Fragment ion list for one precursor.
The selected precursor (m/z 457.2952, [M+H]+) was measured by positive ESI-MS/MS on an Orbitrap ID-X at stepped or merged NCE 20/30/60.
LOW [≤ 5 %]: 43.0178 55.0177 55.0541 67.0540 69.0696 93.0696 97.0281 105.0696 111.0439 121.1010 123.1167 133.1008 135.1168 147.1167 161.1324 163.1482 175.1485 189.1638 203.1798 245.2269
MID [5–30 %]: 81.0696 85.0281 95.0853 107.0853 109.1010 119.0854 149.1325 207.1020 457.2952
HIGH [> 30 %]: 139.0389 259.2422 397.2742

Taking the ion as [M+H]+, the neutral mass is 457.2952 - 1.0073 = 456.2879 Da.
Tolerance 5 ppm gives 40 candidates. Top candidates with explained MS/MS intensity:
C21H40N6O3S -0.7 ppm, 100%
C28H40O5 +0.8 ppm, 100%
C26H42F2O2S +1.2 ppm, 100%
C25H41FO6 -1.7 ppm, 100%
C23H41ClN4O3 +2.6 ppm, 100%
Equal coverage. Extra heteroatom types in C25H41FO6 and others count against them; C28H40O5 stands (+0.8 ppm, RDBE 9).
Interpretation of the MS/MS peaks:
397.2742 C26H37O3+, loss of acetic acid (C2H4O2)
259.2422 C19H31+, loss of C9H10O5
207.1020 C12H15O3+, loss of C16H26O2
149.1325 C11H17+, loss of C17H24O5
139.0389 C7H7O3+, loss of C21H34O2
107.0853 C8H11+, loss of C20H30O5
95.0853 C7H11+, loss of C21H30O5
85.0281 C4H5O2+, loss of C24H36O3
81.0696 C6H9+, loss of C22H32O5
Observed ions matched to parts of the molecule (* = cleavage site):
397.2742 *C1CCC2(C)C(CCC3(C)C4Cc5c(oc(C)cc5=O)OC4(C)CCC32)C1(C)C
207.1020 *CCC1(C)Oc2oc(C)cc(=O)c2CC1*
139.0389 *Cc1c(O*)oc(C)cc1=O
85.0281 *CC(*)OC(C)=O
Verdict: Chevalone C, formula C28H40O5, SMILES CC(=O)OC1CCC2(C)C(CCC3(C)C4Cc5c(oc(C)cc5=O)OC4(C)CCC32)C1(C)C.
List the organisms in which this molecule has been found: Aspergillus chevalieri
